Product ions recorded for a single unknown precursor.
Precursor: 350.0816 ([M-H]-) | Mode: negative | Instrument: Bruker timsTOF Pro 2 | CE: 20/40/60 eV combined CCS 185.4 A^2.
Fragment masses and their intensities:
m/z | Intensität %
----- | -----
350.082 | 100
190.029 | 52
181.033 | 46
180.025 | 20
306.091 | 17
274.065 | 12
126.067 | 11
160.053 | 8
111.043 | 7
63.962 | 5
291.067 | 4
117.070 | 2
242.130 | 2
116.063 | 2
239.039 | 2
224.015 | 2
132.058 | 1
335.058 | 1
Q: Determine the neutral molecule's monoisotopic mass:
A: 351.0889
Q: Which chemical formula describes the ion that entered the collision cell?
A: C15H16N3O5S-
Q: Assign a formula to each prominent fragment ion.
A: 306.091 C14H16N3O3S-; 190.029 C5H8N3O3S-; 181.033 C9H9O2S-
Q: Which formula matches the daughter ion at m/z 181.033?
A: C9H9O2S-
Q: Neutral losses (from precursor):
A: CO2 (carbon dioxide) to 306.091
Q: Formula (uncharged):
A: C15H17N3O5S
Q: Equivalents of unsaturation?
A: 9
Q: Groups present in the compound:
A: carboxylic acid; methoxy; sulfonamide; benzene ring; pyrazole
Q: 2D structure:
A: COc1nn(C)cc1NS(=O)(=O)c1cc(C(=O)O)cc2c1CCC2
